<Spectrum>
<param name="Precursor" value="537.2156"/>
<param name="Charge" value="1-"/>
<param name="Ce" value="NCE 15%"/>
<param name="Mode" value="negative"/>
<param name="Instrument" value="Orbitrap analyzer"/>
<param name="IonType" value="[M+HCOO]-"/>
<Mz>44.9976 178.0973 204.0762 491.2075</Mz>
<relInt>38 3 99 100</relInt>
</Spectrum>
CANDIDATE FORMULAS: C27H29FN4O4 (+0.2 ppm), C15H38ClN8O4PS (+2.3 ppm), C29H36Cl2F2 (+2.4 ppm); 131 CHNOPSFCl formulas within 5 ppm
FORMULA: C27H29FN4O4
SMILES: COc1cc2c(cc1OC)C(c1ccc(F)cc1)N(C(=O)NC(C)C(=O)NCc1ccccn1)CC2
